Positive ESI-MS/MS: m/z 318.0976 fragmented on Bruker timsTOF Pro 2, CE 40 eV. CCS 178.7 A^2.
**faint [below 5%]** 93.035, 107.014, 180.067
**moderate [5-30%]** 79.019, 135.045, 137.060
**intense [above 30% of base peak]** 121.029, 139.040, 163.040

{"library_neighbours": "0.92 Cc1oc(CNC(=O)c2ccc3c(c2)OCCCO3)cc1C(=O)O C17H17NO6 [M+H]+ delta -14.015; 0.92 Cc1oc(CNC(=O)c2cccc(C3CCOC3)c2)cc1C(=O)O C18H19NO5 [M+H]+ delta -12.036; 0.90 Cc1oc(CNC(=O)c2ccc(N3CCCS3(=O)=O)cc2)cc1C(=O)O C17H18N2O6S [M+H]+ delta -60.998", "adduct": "[M+H]+", "candidate_formulas": "C16H15NO6 (+1.2 ppm), C15H10F3N5 (+4.7 ppm), C12H14F3N5S (-5.9 ppm), C12H17ClFN5S (+8.2 ppm), C8H18Cl2FN7O (-9.7 ppm); 56 CHNOPSFCl formulas within 10 ppm", "formula": "C16H15NO6", "precursor_ion": "C16H16NO6+", "fragments": "163.040 C9H7O3+; 139.040 C7H7O3+; 137.060 C8H9O2+; 135.045 C8H7O2+; 121.029 C7H5O2+", "groups": "carboxylic acid, amide, benzene ring, furan", "smiles": "Cc1oc(CNC(=O)c2ccc3c(c2)OCCO3)cc1C(=O)O", "name": "5-{[(2,3-dihydro-1,4-benzodioxin-6-yl)formamido]methyl}-2-methylfuran-3-carboxylic acid"}
